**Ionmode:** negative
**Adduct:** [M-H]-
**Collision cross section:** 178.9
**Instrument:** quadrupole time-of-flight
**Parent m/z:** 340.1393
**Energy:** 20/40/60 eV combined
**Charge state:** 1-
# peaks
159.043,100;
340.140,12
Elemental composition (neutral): C15H18F3N5O. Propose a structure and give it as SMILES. CN(Cc1ncnn1C)C(=O)NCCc1ccc(C(F)(F)F)cc1.
